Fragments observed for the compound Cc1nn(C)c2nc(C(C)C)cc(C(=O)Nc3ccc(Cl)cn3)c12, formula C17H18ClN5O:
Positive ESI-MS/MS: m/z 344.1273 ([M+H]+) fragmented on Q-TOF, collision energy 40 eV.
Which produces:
[111.9958,13], [146.0725,26], [148.0877,4], [174.1037,24], [175.1115,34], [188.1189,100], [190.1351,41], [202.0980,4], [213.1151,5], [216.1143,18], [274.0862,4], [300.1025,24], [301.1103,20], [316.1339,74], [326.1188,12], [328.0977,14], [329.1050,9], [344.1289,15]
